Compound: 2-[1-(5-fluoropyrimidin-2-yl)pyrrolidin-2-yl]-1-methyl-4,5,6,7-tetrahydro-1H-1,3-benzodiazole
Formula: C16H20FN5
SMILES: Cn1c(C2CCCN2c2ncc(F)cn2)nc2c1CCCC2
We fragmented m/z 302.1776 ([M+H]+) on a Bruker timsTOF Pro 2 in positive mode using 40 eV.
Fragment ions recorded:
- big peaks (30-100%): 166.078,189.139
- mid-size peaks (5-30%): 137.108,161.108,174.116,176.131
- small peaks (0-5%): 110.097,135.093,150.115,173.108,175.123,187.124
